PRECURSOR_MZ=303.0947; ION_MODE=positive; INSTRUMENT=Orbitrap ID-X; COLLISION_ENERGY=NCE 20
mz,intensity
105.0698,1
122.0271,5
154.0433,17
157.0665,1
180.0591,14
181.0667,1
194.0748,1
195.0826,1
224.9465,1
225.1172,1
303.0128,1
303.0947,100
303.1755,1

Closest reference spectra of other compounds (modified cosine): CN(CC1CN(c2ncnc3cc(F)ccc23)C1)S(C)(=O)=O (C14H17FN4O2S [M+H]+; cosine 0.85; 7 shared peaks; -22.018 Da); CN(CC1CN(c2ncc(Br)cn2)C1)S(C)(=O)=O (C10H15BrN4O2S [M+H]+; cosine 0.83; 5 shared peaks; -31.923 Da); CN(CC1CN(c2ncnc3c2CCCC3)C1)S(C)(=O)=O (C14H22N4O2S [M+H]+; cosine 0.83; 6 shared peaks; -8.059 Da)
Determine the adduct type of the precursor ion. [M+H]+
Which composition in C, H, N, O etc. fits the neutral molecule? C11H18N4O2S2
Label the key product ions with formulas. 180.0591 C8H10N3S+, 154.0433 C6H8N3S+, 122.0271 C3H8NO2S+
What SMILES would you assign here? CN(CC1CN(c2nc(C3CC3)ns2)C1)S(C)(=O)=O
